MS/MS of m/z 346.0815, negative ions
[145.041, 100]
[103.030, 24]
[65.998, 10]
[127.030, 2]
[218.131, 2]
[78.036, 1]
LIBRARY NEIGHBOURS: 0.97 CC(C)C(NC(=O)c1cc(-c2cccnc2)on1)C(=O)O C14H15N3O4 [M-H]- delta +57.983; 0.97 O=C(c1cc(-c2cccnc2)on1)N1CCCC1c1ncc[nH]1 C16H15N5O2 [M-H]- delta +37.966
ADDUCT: [M-H]-
NEUTRAL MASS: 347.0882
FORMULA: C17H12F3N3O2
FRAGMENTS: 145.041 C8H5N2O-, 65.998 C3NO-
SMILES: c1ccncc1-c1cc(C(=O)Nc2cc(C)cc(C(F)(F)F)c2)no1
INSTRUMENT: Bruker timsTOF Pro 2
COLLISION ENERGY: 40 eV
